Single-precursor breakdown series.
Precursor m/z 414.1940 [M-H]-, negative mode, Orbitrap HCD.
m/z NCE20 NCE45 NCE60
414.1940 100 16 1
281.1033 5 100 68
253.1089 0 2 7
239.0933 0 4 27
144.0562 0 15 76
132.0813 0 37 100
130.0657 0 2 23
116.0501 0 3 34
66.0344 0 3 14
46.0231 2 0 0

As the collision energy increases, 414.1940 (C24H24N5O2-) gives way to 132.0813 (C9H10N-) as the dominant ion.
fragments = 281.1033 C15H13N4O2-; 239.0933 C13H11N4O-; 144.0562 C8H6N3-; 132.0813 C9H10N-; 130.0657 C9H8N-; 116.0501 C8H6N-; 66.0344 C4H4N-
formula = C24H25N5O2
smiles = CC1Cc2ccccc2N1C(=O)C1CCN(C(=O)c2cc(-c3ccncc3)n[nH]2)CC1
name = 2-METHYL-1-{1-[5-(PYRIDIN-4-YL)-1H-PYRAZOLE-3-CARBONYL]PIPERIDINE-4-CARBONYL}-2,3-DIHYDRO-1H-INDOLE
